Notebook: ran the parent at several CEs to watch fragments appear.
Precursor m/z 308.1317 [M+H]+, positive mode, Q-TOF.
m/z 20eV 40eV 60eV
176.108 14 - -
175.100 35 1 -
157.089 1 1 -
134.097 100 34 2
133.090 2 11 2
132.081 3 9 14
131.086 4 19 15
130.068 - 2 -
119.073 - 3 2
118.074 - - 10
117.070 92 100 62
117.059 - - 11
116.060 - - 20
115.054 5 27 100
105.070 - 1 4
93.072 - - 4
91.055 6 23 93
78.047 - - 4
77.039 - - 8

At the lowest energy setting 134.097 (C9H12N+) is the base peak; at the highest, 115.054 (C9H7+) is.
Question: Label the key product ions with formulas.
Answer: 176.108 C11H14NO+; 175.100 C11H13NO+; 134.097 C9H12N+; 133.090 C9H11N+; 132.081 C9H10N+; 117.070 C9H9+; 115.054 C9H7+; 91.055 C7H7+
Question: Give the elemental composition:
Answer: C16H21NO3S
Question: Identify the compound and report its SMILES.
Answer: O=C(CS(=O)(=O)C1CCCC1)NC1CC1c1ccccc1
